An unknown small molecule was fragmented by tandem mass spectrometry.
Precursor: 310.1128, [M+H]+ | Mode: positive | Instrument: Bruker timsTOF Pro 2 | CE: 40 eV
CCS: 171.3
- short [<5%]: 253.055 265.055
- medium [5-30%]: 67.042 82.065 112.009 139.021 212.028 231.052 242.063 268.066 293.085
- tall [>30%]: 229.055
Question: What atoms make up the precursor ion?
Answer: C16H16N5S+
Question: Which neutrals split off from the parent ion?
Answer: H3N (ammonia) to 293.085
Question: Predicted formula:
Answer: C16H15N5S
Question: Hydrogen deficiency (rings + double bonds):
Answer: 12
Question: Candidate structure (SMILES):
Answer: n1cnc2c(-c3ccccc3)nsc2c1N1CC2CC2(N)C1
